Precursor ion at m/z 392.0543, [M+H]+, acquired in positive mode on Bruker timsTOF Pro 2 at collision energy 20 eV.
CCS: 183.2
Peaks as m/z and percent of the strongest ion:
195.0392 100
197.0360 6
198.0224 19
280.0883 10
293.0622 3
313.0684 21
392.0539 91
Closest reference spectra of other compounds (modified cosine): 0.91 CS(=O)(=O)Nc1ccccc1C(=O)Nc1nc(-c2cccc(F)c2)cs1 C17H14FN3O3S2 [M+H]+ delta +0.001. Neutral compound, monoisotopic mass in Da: 391.0461. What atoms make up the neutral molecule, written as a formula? C17H14FN3O3S2. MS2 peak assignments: 313.0684 C16H12FN3OS+; 198.0224 C8H8NO3S+; 195.0392 C9H8FN2S+. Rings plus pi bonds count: 12. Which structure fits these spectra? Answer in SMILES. CS(=O)(=O)Nc1ccccc1C(=O)Nc1nc(-c2ccccc2F)cs1. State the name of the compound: N-[4-(2-fluorophenyl)-1,3-thiazol-2-yl]-2-methanesulfonamidobenzamide.
